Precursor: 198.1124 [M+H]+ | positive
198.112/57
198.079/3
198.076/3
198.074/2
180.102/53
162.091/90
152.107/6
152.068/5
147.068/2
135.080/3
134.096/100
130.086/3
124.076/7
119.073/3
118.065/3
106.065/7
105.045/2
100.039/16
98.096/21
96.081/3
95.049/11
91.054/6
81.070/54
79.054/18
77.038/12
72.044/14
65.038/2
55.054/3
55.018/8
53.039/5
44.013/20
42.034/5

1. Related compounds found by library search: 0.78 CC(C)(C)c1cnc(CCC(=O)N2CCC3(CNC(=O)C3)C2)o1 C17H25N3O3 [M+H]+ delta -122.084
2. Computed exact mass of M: 197.1052
3. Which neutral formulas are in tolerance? C10H15NO3 (-0.4 ppm), C8H17F2NS (+0.7 ppm), C5H16ClN5O (+4.0 ppm)
4. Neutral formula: C10H15NO3
5. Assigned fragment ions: 180.102 C10H14NO2+, 162.091 C10H12NO+, 134.096 C9H12N+, 124.076 C7H10NO+, 106.065 C7H8N+, 98.096 C6H12N+, 95.049 C6H7O+, 55.018 C3H3O+
6. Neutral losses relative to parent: H2O (water) to 180.102, H4O2 (two waters) to 162.091
7. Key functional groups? carboxylic acid
8. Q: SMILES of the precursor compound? CC(C)(C)c1cnc(CCC(=O)O)o1
9. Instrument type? Orbitrap ID-X, MSn scans merged into one pseudo-MS2
10. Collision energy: stepped or merged NCE 20/30/40/60
